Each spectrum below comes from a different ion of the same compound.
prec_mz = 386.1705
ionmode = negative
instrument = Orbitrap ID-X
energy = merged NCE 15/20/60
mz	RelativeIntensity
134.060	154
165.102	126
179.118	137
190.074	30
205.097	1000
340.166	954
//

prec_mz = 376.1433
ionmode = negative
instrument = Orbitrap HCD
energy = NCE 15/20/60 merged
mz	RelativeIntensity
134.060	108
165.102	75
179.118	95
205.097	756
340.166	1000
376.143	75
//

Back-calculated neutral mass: 341.1723 from 386.1705 as [M+HCOO]-, 341.1739 from 376.1433 as [M+Cl]-.
- What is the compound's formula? C19H23N3O3
- Fragment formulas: from the [M+Cl]- precursor, 340.166 C19H22N3O3-; 205.097 C11H13N2O2-; 179.118 C10H15N2O-
- Candidate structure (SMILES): CC(=O)c1cccc(NC(=O)Cn2c(C)nc(C(C)(C)C)cc2=O)c1
